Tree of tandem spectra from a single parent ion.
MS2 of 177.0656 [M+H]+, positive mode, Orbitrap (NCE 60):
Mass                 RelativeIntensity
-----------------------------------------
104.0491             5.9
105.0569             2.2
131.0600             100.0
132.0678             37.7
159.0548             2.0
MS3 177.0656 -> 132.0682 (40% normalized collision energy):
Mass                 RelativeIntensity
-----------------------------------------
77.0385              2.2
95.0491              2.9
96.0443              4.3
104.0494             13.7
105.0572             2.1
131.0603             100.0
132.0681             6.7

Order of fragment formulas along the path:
C9H9N2O2+ -(CHO2)-> C8H8N2+
- Which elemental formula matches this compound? C9H8N2O2
- What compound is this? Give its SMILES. n1ccc2c(CC(=O)O)c[nH]c2c1
